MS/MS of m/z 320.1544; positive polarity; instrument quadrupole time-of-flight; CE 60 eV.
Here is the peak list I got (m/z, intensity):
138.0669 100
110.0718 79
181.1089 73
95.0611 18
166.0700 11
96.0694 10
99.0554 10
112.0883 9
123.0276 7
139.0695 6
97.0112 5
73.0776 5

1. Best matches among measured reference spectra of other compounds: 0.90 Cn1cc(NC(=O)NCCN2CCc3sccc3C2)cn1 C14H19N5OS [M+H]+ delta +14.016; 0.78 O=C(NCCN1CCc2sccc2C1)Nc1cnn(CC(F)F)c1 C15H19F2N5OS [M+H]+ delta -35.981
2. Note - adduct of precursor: [M+H]+
3. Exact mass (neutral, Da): 319.1467
4. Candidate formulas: C15H21N5OS (+1.4 ppm), C13H23FN3O3P (+3.2 ppm), C14H26ClN3OS (-4.3 ppm), C9H23F2N5O3S (-5.8 ppm); 32 CHNOPSFCl formulas within 10 ppm
5. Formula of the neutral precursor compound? C15H21N5OS
6. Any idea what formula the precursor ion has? C15H22N5OS+
7. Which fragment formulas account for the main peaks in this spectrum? 181.1089 C8H13N4O+; 166.0700 C9H12NS+; 138.0669 C6H8N3O+; 112.0883 C5H10N3+; 110.0718 C5H8N3+; 99.0554 C4H7N2O+; 96.0694 C5H8N2+; 95.0611 C5H7N2+
8. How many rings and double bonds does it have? 8
9. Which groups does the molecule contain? tertiary amine; urea; thiophene; pyrazole
10. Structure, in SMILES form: Cc1nn(C)cc1NC(=O)NCCN1CCc2sccc2C1
